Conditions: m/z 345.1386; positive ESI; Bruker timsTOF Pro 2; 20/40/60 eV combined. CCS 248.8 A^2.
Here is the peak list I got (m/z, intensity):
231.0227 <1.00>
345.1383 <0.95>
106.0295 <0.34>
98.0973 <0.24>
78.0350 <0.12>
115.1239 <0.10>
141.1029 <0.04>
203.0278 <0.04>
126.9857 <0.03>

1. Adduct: [M+H]+
2. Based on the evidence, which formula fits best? C17H20N4O2S
3. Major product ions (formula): 231.0227 C11H7N2O2S+; 115.1239 C6H15N2+; 106.0295 C6H4NO+; 98.0973 C6H12N+; 78.0350 C5H4N+
4. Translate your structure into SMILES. CN1CCC(NC(=O)c2sccc2NC(=O)c2ccncc2)CC1
